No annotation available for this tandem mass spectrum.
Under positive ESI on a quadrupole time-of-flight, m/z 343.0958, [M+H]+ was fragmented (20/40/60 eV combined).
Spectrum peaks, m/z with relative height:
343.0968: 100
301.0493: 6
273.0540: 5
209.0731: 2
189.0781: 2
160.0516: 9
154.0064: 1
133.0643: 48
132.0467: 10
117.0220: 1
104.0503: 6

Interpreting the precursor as [M+H]+ gives M = 343.0958 - 1.0073, i.e. 342.0885 Da.
Formula: C17H15ClN4O2, +0.5 ppm, RDBE 12 (one of 103 candidates at 10 ppm).
Peak-by-peak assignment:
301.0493 C14H10ClN4O2+, loss of C3H6
273.0540 C13H10ClN4O+, loss of C4H6O
133.0643 C9H9O+, loss of C8H7ClN4O
132.0467 C8H6NO+, loss of C9H10ClN3O
104.0503 C7H6N+, loss of C10H10ClN3O2
Which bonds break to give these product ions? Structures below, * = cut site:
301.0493 *Oc1ccc(Cl)cc1N(*)C(=O)c1ccc2c(c1)nnn2C
This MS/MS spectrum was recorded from CC1CN(C(=O)c2ccc3c(c2)nnn3C)c2cc(Cl)ccc2O1, which has the formula C17H15ClN4O2.
